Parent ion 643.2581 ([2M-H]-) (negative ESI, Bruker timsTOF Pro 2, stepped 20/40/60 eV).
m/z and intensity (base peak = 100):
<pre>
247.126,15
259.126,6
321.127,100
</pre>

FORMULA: C16H19FN2O4
SMILES: O=C(c1ccc(F)cc1)N1CCN(C2(C(=O)O)CCOC2)CC1
